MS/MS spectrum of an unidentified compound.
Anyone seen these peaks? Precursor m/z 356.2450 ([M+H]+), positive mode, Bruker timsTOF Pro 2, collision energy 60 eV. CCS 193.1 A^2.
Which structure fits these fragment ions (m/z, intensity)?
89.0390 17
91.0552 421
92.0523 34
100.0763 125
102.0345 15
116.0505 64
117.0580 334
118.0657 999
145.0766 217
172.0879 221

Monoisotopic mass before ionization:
355.2372
Report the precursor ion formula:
C20H30N5O+
Assign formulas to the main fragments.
118.0657 C8H8N+; 117.0580 C8H7N+; 91.0552 C7H7+
Deduce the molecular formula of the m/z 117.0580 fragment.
C8H7N+
Precursor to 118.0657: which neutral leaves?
C12H22N4O
What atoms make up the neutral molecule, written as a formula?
C20H29N5O
Total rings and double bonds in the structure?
9
Name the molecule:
4-[(1-{[3-methyl-4-(1H-1,2,4-triazol-1-yl)phenyl]methyl}piperidin-3-yl)methyl]morpholine
Assigned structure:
Cc1cc(CN2CCCC(CN3CCOCC3)C2)ccc1-n1cncn1
